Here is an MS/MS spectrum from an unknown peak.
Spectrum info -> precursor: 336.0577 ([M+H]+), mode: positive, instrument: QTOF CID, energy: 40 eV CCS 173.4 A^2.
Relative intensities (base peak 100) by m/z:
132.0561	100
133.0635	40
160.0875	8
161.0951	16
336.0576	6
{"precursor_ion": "C15H15ClN3O2S+", "fragments": "160.0875 C9H10N3+; 132.0561 C7H6N3+", "formula": "C15H14ClN3O2S", "smiles": "O=S(=O)(c1ccc(Cl)cc1)N1c2ccncc2N2CCC1C2", "name": "8-(4-chlorobenzenesulfonyl)-1,4,8-triazatricyclo[7.2.1.0,2,7]dodeca-2,4,6-triene"}
